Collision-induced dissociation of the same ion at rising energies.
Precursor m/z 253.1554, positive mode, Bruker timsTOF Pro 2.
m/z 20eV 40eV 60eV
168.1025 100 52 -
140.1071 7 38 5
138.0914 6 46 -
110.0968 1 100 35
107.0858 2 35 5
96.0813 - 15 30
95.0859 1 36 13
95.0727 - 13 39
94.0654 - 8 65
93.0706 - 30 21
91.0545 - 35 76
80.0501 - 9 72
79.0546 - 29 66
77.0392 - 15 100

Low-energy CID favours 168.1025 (C9H14NO2+), whereas high-energy CID favours 77.0392 (C6H5+).
{"adduct": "[M+H]+", "fragments": "168.1025 C9H14NO2+; 140.1071 C8H14NO+; 138.0914 C8H12NO+; 110.0968 C7H12N+; 107.0858 C8H11+; 96.0813 C6H10N+; 95.0859 C7H11+; 95.0727 C6H9N+", "formula": "C13H20N2O3", "smiles": "CC1(C)CN(C(=O)C(=O)NC2CC2)C2COCC21"}
